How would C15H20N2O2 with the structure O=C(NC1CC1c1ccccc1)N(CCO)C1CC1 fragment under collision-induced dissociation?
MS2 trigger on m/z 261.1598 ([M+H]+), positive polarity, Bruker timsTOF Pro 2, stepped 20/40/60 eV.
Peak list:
(134.097, 1.00) (C9H12N+)
(128.071, 0.27) (C6H10NO2+)
(119.074, 0.04) (C8H9N+)
(117.071, 0.43) (C9H9+)
(115.055, 0.26) (C9H7+)
(102.092, 0.48) (C5H12NO+)
(100.077, 0.03) (C5H10NO+)
(91.055, 0.52) (C7H7+)
(88.041, 0.06) (C3H6NO2+)
(84.082, 0.14) (C5H10N+)
(82.066, 0.02) (C5H8N+)
(72.082, 0.02) (C4H10N+)
